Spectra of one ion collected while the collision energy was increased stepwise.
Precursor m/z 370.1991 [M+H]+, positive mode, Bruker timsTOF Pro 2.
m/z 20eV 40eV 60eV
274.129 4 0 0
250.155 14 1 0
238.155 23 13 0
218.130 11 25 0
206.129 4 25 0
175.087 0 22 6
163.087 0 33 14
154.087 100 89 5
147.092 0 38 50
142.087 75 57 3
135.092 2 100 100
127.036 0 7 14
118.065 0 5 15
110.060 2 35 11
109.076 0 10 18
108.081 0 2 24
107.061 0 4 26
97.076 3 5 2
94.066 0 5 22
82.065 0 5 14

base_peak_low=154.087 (C8H12NO2+); base_peak_high=135.092 (C8H11N2+)
1. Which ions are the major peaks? 250.155 C13H20N3O2+, 238.155 C12H20N3O2+, 218.130 C12H16N3O+, 206.129 C11H16N3O+, 175.087 C10H11N2O+, 163.087 C9H11N2O+, 154.087 C8H12NO2+, 147.092 C9H11N2+
2. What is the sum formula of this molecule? C18H23N7O2
3. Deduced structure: COCCN1C(=O)CC(CNc2cnc(C#N)cn2)C1c1cnn(C)c1C
